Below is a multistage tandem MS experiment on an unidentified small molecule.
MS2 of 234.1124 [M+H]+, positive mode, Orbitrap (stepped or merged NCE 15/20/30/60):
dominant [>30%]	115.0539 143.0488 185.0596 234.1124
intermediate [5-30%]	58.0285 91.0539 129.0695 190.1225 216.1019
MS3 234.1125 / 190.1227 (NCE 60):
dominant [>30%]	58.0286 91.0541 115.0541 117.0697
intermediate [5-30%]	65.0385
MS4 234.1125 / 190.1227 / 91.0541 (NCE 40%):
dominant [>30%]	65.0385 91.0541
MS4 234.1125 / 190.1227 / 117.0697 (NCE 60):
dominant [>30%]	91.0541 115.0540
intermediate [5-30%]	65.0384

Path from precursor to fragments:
C13H16NO3+, minus CO2 gives C12H16NO+, minus C5H9NO gives C7H7+
C13H16NO3+, minus CO2 gives C12H16NO+, minus C3H7NO gives C9H9+
1. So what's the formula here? C13H15NO3
2. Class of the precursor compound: Piperidines
3. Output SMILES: CN1C(=O)CCC(C(=O)O)C1c1ccccc1
4. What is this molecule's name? 1-methyl-6-oxo-2-phenylpiperidine-3-carboxylic acid
